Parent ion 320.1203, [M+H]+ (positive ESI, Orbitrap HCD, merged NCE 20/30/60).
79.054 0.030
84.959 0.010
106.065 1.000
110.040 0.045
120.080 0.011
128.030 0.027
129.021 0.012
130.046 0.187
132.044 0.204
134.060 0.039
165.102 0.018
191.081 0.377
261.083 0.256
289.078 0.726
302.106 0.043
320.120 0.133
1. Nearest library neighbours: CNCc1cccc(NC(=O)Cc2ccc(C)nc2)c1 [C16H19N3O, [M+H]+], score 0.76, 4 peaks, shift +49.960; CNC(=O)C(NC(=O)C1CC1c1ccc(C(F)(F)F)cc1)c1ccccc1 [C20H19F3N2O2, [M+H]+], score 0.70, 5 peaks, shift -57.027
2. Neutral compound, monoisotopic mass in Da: 319.1132
3. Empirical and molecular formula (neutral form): C16H15F2N3O2
4. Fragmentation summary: 289.078 C15H11F2N2O2+; 261.083 C14H11F2N2O+; 191.081 C10H11N2O2+; 132.044 C8H6NO+; 106.065 C7H8N+
5. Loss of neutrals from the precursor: CH5N (methylamine) to 289.078
6. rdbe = 10
7. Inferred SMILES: CNC(=O)Cc1ccc(NC(=O)Nc2c(F)cccc2F)cc1
